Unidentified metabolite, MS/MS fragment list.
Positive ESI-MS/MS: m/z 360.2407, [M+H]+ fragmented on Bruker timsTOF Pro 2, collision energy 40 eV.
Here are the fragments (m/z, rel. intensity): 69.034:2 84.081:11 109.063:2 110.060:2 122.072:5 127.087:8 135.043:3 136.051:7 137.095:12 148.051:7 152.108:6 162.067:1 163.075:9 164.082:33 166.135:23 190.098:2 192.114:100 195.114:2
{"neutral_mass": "359.2321", "precursor_ion": "C19H30N5O2+", "formula": "C19H29N5O2", "rdbe": "8", "smiles": "CCN(CC)c1ccc(NC(=O)NC2CCN(C(=O)C3CC3)CC2)cn1"}
